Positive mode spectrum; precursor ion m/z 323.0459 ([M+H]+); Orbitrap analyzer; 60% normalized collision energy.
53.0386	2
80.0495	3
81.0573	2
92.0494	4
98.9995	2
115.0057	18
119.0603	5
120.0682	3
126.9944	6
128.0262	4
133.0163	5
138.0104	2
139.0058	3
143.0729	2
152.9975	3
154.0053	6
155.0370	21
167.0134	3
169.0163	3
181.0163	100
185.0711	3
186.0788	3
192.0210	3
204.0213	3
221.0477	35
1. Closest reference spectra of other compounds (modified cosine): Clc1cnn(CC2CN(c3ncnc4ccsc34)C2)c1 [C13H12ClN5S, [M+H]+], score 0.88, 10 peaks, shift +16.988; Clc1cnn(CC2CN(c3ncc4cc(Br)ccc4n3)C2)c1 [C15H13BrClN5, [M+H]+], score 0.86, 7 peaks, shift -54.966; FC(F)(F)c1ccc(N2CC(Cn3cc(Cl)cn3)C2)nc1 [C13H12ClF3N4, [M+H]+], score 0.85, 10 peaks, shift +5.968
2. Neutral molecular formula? C14H12Cl2N4O
3. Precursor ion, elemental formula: C14H13Cl2N4O+
4. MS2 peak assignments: 221.0477 C11H10ClN2O+, 181.0163 C8H6ClN2O+, 155.0370 C7H8ClN2+, 154.0053 C7H5ClNO+, 115.0057 C4H4ClN2+
5. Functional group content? benzene ring, pyrazole, aryl chloride
6. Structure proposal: c1c(Cl)ccc2oc(N3CC(Cn4cc(Cl)cn4)C3)nc12
7. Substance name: 5-chloro-2-{3-[(4-chloro-1H-pyrazol-1-yl)methyl]azetidin-1-yl}-1,3-benzoxazole
